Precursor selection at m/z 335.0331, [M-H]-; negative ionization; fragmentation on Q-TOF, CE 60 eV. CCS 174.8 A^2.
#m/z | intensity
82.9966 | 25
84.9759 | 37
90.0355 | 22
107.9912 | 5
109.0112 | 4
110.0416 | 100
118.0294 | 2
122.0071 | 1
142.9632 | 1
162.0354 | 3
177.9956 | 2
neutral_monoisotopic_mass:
336.0402
Best-fit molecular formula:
C15H13FN2O2S2
Fragment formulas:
110.0416 C6H5FN-; 107.9912 C5H2NS-; 84.9759 C3HOS-; 82.9966 C4H3S-
Structure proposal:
O=C(Nc1cccc(F)c1)C1CSCN1C(=O)c1ccsc1
